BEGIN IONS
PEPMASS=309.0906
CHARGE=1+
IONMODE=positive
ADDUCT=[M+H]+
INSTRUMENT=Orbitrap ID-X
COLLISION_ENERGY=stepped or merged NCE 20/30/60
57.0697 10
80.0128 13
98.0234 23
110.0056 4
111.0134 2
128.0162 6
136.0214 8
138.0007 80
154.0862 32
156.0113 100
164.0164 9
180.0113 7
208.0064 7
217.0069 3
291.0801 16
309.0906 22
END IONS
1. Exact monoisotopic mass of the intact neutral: 308.0831
2. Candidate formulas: C14H16N2O4S (+0.8 ppm), C17H13ClN4 (+1.5 ppm), C13H14FN4O2P (-1.7 ppm); 34 CHNOPSFCl formulas within 5 ppm
3. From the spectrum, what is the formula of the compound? C14H16N2O4S
4. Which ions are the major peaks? 291.0801 C14H15N2O3S+, 164.0164 C8H6NOS+, 156.0113 C6H6NO2S+, 154.0862 C8H12NO2+, 138.0007 C6H4NOS+, 98.0234 C4H4NO2+, 80.0128 C4H2NO+, 57.0697 C4H9+
5. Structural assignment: OC(=O)c1cccnc1SC1CC(=O)N(CCCC)C1=O
